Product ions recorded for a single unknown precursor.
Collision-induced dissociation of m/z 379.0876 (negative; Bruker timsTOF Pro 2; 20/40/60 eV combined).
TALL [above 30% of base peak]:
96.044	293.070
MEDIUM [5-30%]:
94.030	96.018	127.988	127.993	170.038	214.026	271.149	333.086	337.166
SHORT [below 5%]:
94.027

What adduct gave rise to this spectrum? [M+HCOO]-. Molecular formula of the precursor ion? C15H18ClF2N2O5-. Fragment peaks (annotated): 293.070 C14H14ClN2O3-, 170.038 C8H9ClNO-, 96.044 C5H6NO-, 94.030 C5H4NO-. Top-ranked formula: C14H17ClF2N2O3. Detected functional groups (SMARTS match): amide, alcohol, pyridine, pyrrolidine, aryl chloride. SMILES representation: CC(C)Oc1ncc(C(=O)N2CCC(O)(C(F)F)C2)cc1Cl. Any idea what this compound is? 1-[5-chloro-6-(propan-2-yloxy)pyridine-3-carbonyl]-3-(difluoromethyl)pyrrolidin-3-ol.
